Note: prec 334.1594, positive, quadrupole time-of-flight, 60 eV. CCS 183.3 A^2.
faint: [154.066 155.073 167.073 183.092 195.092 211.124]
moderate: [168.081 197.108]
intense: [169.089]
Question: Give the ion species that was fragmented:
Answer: [M+H]+
Question: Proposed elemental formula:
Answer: C17H23N3O2S
Question: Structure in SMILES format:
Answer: CCN(C)S(=O)(=O)N(CC)Cc1cccc(-c2ccncc2)c1
